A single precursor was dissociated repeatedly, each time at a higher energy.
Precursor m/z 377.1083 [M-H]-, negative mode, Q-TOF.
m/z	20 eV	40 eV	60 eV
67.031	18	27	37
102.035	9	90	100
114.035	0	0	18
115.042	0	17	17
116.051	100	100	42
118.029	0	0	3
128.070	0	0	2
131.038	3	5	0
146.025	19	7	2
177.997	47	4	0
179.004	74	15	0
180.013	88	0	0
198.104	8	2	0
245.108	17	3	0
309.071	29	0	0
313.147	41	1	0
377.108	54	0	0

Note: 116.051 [C8H6N-] is the top peak at low CE, replaced by 102.035 [C7H4N-] once the energy is high.
fragments: 309.071 C17H13N2O2S-; 180.013 C8H6NO2S-; 177.997 C8H4NO2S-; 116.051 C8H6N-; 115.042 C8H5N-; 114.035 C8H4N-; 102.035 C7H4N-; 67.031 C3H3N2-
formula: C20H18N4O2S
smiles: N#Cc1cccc(CS(=O)(=O)N2CC(n3ccnc3)Cc3ccccc32)c1
